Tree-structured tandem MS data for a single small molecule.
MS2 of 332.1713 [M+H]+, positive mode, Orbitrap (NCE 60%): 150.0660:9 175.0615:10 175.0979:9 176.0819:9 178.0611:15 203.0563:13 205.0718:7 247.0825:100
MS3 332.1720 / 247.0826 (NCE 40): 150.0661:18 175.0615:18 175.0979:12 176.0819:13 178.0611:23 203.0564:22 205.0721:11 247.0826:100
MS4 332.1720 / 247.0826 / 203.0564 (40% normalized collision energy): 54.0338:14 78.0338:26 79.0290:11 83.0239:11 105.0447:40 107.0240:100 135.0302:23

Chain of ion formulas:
C16H22N5O3+, minus C5H11N gives C11H11N4O3+, minus C2H4O gives C9H7N4O2+
Question: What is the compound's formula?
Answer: C16H21N5O3
Question: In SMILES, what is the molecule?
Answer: O=c1c2c(nc3oc(C)cn32)n(C)c(=O)n1CCN1CCCCC1
